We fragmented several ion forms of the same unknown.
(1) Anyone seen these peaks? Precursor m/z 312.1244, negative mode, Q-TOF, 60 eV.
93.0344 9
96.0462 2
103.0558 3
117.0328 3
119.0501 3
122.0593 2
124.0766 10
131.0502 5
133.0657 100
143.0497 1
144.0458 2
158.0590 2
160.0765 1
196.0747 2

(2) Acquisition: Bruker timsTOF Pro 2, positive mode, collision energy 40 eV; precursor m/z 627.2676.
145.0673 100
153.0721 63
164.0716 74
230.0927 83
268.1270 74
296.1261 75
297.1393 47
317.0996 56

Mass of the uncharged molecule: 313.1317 from 312.1244 as [M-H]-; 313.1302 from 627.2676 as [2M+H]+.
Q: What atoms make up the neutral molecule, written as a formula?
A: C18H19NO4
Q: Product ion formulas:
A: from the [2M+H]+ precursor, 164.0716 C9H10NO2+, 145.0673 C10H9O+
Q: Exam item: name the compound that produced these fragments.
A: 5-{[(3-methyl-1-benzofuran-2-yl)methyl]carbamoyl}spiro[2.3]hexane-1-carboxylic acid
Q: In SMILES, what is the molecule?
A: Cc1c(CNC(=O)C2CC3(C2)CC3C(=O)O)oc2ccccc12
